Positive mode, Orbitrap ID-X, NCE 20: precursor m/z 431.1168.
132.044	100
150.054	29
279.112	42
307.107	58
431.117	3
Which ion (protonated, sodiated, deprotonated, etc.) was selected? [M+H]+. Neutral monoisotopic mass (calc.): 430.1100. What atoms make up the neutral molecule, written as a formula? C23H18N4O3S. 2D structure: Cc1ccc(C)c(-n2c(=O)c3ccccc3n(Cc3nc(-c4cccs4)no3)c2=O)c1.
